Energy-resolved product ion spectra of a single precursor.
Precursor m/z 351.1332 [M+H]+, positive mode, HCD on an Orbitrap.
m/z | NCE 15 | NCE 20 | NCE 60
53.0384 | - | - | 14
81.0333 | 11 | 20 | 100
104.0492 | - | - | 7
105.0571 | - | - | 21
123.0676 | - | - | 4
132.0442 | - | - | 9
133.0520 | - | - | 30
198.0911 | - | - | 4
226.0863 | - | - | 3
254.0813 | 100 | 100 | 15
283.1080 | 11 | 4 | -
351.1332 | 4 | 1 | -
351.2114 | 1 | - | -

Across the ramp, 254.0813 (C15H12NO3+) is the base peak at the low end and 81.0333 (C5H5O+) at the high end.
Annotate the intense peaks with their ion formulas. 283.1080 C16H15N2O3+, 254.0813 C15H12NO3+, 133.0520 C8H7NO+, 105.0571 C7H7N+, 81.0333 C5H5O+, 53.0384 C4H5+. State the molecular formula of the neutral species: C20H18N2O4. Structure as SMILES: o1cccc1CNC(=O)c1cccc(NC(=O)COc2ccccc2)c1.
